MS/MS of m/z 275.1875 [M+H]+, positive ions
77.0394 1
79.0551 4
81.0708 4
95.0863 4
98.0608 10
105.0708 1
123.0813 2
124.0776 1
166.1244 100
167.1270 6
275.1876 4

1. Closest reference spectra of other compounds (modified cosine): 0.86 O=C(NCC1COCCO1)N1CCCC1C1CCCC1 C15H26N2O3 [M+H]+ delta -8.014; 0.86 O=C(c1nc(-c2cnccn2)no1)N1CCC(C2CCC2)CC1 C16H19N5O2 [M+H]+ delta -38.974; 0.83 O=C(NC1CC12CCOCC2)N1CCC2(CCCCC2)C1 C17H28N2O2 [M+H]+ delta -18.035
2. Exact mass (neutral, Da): 274.1794
3. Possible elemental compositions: C13H27N2O2P (-2.9 ppm), C15H22N4O (+3.1 ppm), C15H30S2 (+4.9 ppm), C8H19FN10 (+8.8 ppm), C12H26N4OS (-9.2 ppm); 9 CHNOPSFCl formulas within 10 ppm
4. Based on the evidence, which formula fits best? C15H22N4O
5. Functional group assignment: amide
6. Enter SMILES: C(Cn1cnnc1C1CC1)NC(=O)C1CC12CCCC2
7. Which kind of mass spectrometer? Bruker timsTOF Pro 2
8. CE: 20/40/60 eV combined
9. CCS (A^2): 167.8
